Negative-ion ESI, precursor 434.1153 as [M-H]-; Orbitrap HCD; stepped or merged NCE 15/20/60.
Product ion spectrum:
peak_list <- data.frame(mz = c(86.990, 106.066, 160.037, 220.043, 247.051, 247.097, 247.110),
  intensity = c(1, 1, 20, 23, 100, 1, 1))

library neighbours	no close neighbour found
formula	C21H20F3N3O2S
fragments	220.043 C11H10NO2S-
groups	amide, lactam, thioether, benzene ring, trifluoromethyl
smiles	CCN1C(=O)C(CC(=O)Nc2cccc(C)c2)SC1=Nc1cccc(C(F)(F)F)c1
